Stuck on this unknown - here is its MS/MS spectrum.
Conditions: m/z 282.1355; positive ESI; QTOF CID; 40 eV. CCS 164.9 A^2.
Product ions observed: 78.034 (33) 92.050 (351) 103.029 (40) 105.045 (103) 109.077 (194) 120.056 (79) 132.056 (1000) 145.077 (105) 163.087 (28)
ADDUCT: [M+H]+
FORMULA: C15H15N5O
SMILES: N#Cc1cccnc1NCCC(=O)NCc1ccccn1
